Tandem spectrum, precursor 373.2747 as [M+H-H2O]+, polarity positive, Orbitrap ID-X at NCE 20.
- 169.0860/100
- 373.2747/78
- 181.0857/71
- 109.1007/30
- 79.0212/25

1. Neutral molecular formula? C24H38O4
2. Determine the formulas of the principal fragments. 181.0857 C10H13O3+, 169.0860 C9H13O3+, 109.1007 C8H13+
3. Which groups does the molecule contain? ketone; alcohol; methoxy; prenyl
4. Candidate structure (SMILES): C(C=C(C)CCC=C(C)CCC=C(C)C)C1C(C)C(=O)C(OC)=C(OC)C1O
5. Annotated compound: antroquinonol
6. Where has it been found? Taiwanofungus camphoratus
